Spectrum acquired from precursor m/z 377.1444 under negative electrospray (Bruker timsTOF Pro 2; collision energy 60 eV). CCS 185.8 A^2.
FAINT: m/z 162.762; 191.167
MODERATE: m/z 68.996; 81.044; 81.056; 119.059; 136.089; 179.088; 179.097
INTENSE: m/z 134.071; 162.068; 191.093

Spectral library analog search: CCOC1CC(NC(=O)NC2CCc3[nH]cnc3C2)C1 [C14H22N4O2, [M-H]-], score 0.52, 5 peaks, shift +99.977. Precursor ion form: [M+HCOO]-. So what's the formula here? C14H19F3N4O2. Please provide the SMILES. c1n[nH]c2c1CC(NC(=O)N1CCC(O)(C(F)(F)F)CC1)CC2.
